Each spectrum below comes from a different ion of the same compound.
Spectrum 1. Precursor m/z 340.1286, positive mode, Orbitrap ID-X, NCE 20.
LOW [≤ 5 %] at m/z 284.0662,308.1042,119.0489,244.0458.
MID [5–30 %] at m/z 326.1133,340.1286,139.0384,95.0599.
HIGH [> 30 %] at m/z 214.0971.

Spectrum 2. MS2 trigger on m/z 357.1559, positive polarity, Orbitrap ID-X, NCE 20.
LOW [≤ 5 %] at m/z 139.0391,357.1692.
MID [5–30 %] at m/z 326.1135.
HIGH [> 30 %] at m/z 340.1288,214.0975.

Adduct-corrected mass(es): 339.1213 from 340.1286 as [M+H]+; 339.1221 from 357.1559 as [M+NH4]+.
1. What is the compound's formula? C18H17N3O4
2. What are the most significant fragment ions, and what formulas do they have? from the [M+H]+ precursor, 326.1133 C17H16N3O4+, 214.0971 C12H12N3O+, 139.0384 C7H7O3+
3. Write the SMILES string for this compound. COC(=O)c1ccc(Cn2nc(C3CC3)n(-c3ccccc3)c2=O)o1
